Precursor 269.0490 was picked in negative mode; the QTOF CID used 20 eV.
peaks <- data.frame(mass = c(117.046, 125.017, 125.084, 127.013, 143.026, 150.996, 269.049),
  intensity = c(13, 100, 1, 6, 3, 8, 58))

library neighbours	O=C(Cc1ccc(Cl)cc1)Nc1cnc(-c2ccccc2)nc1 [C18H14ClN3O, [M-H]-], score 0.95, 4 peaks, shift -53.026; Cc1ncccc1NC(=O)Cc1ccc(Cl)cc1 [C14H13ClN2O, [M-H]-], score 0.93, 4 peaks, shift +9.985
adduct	[M-H]-
candidate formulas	C15H11ClN2O (+1.1 ppm), C10H16F2O2S2 (+1.1 ppm), C8H8ClFN8 (+6.8 ppm); 34 CHNOPSFCl formulas within 10 ppm
formula	C15H11ClN2O
smiles	N#Cc1ccc(NC(=O)Cc2ccc(Cl)cc2)cc1
